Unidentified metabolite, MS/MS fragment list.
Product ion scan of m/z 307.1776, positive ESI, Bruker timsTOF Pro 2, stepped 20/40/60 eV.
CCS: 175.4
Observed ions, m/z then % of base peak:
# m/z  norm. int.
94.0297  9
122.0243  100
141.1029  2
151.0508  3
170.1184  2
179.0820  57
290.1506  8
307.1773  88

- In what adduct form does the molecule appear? [M+H]+
- Anyone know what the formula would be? C15H22N4O3
- Annotated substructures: amide; phenol; tertiary amine; pyridine; piperidine
- Structure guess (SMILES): NC(=O)C1CCN(CCCNC(=O)c2ccc(O)nc2)CC1
